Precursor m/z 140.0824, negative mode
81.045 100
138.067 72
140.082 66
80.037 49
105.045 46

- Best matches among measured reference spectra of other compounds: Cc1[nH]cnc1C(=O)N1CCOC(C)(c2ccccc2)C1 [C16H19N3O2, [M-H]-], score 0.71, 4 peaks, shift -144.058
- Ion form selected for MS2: [M-H]-
- Formulas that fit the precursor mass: C6H11N3O (-3.8 ppm)
- Formula: C6H11N3O
- Annotate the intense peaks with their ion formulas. 105.045 C6H5N2-; 81.045 C4H5N2-; 80.037 C4H4N2-
- Assigned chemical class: Organonitrogen compounds / Amines
- Functional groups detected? alcohol, primary amine, imidazole
- Compound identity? L-histidinol
- Can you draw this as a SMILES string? NC(CO)Cc1cnc[nH]1
- Instrument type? Orbitrap ID-X
- CE: NCE 30%
